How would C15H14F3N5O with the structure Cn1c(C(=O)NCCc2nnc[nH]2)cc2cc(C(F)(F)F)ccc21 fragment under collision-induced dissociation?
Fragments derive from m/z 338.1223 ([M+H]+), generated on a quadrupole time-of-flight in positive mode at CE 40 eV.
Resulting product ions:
Strong: [226.0480]
Medium: [96.0558 157.0264 198.0530]
Weak: [139.0620]
